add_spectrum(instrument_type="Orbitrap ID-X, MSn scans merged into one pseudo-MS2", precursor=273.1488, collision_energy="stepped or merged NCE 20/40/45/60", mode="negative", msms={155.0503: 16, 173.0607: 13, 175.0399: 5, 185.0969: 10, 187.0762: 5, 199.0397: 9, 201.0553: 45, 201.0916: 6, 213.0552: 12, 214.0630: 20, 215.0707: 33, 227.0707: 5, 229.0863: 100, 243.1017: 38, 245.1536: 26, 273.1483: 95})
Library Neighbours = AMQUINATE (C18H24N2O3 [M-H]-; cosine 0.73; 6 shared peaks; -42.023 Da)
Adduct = [M-H]-
Neutral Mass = 274.1569
Candidate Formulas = C12H23ClN4O (+0.1 ppm), C11H23N4O2P (+0.8 ppm), C7H20F2N6O3 (-1.5 ppm), C12H22F4O2 (+1.8 ppm), C17H22O3 (-3.0 ppm); 7 CHNOPSFCl formulas within 5 ppm
Formula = C17H22O3
Neutral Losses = CO (carbon monoxide) to 245.1536
Rdbe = 7
Class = Organooxygen compounds / Carbonyl compounds
Smiles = CCC(C)C=C(C)C=Cc1cc(O)c(C)c(O)c1C=O
Name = 6-[(1E,3E,5S)-3,5-dimethylhepta-1,3-dienyl]-2,4-dihydroxy-3-methylbenzaldehyde
